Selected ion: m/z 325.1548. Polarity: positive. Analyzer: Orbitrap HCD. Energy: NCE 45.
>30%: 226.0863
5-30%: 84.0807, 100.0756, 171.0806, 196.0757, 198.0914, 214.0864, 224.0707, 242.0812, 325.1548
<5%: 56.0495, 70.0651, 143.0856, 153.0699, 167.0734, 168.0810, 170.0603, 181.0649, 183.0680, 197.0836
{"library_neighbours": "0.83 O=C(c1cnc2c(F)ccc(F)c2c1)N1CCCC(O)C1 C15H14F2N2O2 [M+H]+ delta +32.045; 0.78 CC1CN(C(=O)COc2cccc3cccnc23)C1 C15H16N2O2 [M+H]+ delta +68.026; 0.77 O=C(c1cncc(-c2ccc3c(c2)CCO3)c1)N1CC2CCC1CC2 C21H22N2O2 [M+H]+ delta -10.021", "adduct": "[M+H]+", "neutral_mass": "324.1474", "formula": "C19H20N2O3", "smiles": "O=C(c1cncc(-c2ccc3c(c2)CCO3)c1)N1CCCC1CO"}
